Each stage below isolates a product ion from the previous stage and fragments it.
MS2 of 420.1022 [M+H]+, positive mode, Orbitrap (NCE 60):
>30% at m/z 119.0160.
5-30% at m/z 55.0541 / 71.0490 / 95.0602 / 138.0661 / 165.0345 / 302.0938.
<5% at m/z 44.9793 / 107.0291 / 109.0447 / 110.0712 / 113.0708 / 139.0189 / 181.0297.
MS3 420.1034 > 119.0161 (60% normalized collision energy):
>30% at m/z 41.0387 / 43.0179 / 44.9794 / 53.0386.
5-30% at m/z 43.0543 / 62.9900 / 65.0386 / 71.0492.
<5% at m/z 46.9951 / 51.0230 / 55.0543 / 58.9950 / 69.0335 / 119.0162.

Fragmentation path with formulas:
C19H19FN3O5S+ -(C15H12FN3O3)-> C4H7O2S+
formula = C19H18FN3O5S
smiles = Cc1nn(C2CCS(=O)(=O)C2)c(C)c1NC(=O)c1cc(=O)c2ccc(F)cc2o1
